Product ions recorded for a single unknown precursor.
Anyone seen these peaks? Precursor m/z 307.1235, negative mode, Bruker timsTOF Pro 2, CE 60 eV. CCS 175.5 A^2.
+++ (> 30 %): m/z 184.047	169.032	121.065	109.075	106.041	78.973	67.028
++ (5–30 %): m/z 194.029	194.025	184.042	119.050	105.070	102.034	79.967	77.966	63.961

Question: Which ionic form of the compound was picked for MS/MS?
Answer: [M-H]-
Question: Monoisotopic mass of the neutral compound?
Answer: 308.1307
Question: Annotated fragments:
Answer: 169.032 C8H9O2S-; 109.075 C6H9N2-; 106.041 C5H4N3-; 78.973 HNO2S-; 67.028 C3H3N2-
Question: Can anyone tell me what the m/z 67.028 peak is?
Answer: C3H3N2-
Question: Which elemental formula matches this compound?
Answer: C14H20N4O2S
Question: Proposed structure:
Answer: CCc1ccccc1S(=O)(=O)NCc1cn(C(C)C)nn1
